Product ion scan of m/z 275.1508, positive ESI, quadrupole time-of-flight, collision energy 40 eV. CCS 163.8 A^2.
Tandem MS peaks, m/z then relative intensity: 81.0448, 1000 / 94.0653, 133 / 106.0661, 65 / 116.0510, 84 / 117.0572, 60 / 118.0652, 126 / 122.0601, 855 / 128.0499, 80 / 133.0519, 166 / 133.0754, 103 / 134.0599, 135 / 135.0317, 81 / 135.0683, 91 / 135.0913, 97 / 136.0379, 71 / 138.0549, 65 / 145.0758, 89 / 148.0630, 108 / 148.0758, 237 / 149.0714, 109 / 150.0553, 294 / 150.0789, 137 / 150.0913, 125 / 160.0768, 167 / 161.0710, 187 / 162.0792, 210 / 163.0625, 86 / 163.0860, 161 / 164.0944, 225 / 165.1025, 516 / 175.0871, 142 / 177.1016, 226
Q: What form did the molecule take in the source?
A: [M+H]+
Q: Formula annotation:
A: C14H18N4O2
Q: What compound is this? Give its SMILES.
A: COc1ccc(C2OCCC2NCc2cc[nH]n2)cn1
Q: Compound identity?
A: (2R,3S)-2-(6-methoxypyridin-3-yl)-N-[(1H-pyrazol-3-yl)methyl]oxolan-3-amine
